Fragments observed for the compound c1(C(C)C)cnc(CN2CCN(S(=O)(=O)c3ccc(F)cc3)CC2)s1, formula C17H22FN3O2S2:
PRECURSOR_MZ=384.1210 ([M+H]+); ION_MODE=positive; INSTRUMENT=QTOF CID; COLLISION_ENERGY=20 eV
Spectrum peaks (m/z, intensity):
[384.122 : 100 "C17H23FN3O2S2+"; 257.076 : 18 "C11H14FN2O2S+"; 140.053 : 96 "C7H10NS+"; 113.043 : 6]
